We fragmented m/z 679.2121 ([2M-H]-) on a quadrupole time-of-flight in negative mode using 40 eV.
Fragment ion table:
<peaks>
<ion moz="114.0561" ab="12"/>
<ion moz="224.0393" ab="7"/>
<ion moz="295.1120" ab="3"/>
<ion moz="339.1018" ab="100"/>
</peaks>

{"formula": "C15H20N2O5S", "fragments": "339.1018 C15H19N2O5S-; 295.1120 C14H19N2O3S-; 224.0393 C10H10NO3S-; 114.0561 C5H8NO2-", "smiles": "CNS(=O)(=O)c1ccc(CCC(=O)N2CCCC2C(=O)O)cc1"}
